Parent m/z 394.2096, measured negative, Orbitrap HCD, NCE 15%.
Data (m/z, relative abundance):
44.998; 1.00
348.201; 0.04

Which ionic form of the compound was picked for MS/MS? [M+HCOO]-
Which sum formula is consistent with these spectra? C17H27N5O3
Structure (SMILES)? CCc1ncc(CNC(=O)N2CCN(C(=O)N3CCCCC3)CC2)o1
Assigned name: N-[(2-ethyl-1,3-oxazol-5-yl)methyl]-4-(piperidine-1-carbonyl)piperazine-1-carboxamide
